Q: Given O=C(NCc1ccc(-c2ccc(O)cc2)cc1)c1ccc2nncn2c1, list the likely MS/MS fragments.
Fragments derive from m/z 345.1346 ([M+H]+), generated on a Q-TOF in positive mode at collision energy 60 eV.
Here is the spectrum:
**HIGH (over 30%)** 183.0815,165.0707
**MID (5 to 30%)** 182.0733,181.0659,168.0582,163.0626,153.0708,152.0633,120.0564,118.0408,115.0550,93.0454
